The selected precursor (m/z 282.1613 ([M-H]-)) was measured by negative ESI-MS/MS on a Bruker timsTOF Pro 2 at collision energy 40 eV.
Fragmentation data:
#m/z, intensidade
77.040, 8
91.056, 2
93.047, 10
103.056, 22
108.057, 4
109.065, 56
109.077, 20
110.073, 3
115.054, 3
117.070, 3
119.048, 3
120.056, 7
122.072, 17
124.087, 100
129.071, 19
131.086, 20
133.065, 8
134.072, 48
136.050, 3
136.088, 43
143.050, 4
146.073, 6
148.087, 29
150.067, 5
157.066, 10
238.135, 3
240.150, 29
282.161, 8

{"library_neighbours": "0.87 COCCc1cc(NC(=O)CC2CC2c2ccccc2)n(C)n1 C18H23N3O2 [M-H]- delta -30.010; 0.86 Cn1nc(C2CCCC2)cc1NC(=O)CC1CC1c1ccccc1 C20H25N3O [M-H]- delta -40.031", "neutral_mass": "283.1685", "candidate_formulas": "C17H21N3O (+0.4 ppm), C14H22FN3O2 (-3.6 ppm), C7H22FN9S (-6.1 ppm); 14 CHNOPSFCl formulas within 10 ppm", "formula": "C17H21N3O", "fragments": "240.150 C15H18N3-, 148.087 C8H10N3-, 136.088 C7H10N3-, 134.072 C7H8N3-, 131.086 C10H11-, 124.087 C6H10N3-, 109.077 C6H9N2-, 103.056 C8H7-", "groups": "amide, benzene ring, pyrazole", "smiles": "Cc1nn(C)c(NC(=O)CC2CC2c2ccccc2)c1C"}
